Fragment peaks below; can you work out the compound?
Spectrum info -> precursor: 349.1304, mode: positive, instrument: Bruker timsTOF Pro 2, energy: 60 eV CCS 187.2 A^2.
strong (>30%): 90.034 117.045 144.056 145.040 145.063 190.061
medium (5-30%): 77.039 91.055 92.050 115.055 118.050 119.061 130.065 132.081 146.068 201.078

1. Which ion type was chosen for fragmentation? [M+H]+
2. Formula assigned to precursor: C19H17N4O3+
3. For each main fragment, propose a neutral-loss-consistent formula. 201.078 C10H9N4O+; 144.056 C8H6N3+; 130.065 C9H8N+; 115.055 C9H7+; 90.034 C6H4N+
4. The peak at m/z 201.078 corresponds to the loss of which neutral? C9H8O2
5. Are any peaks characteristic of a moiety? 91.055 = benzyl/tropylium; 77.039 = phenyl
6. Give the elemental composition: C19H16N4O3
7. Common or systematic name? 2-[3-(1H-1,2,4-triazol-1-yl)benzoyl]-1,2,3,4-tetrahydroisoquinoline-3-carboxylic acid
8. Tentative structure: c1cccc2c1CN(C(=O)c1cccc(-n3cncn3)c1)C(C(=O)O)C2
